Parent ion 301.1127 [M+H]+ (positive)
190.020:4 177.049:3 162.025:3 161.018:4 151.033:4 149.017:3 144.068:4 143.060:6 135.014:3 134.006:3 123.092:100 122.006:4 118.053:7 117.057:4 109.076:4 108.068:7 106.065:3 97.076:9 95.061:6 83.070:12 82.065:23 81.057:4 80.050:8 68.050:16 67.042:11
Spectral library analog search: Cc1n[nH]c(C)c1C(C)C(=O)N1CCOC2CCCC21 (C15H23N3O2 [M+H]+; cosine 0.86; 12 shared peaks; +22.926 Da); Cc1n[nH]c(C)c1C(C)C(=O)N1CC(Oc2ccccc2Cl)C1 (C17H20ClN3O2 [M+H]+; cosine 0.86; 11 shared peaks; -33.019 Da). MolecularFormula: C15H16N4OS. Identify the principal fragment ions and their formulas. 123.092 C7H11N2+, 118.053 C7H6N2+, 108.068 C6H8N2+, 97.076 C5H9N2+, 80.050 C5H6N+. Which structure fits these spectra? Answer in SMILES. c1(NC(=O)C(C)c2c(C)n[nH]c2C)ccc2sncc2c1. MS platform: Bruker timsTOF Pro 2. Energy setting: 60 eV. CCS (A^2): 181.3.
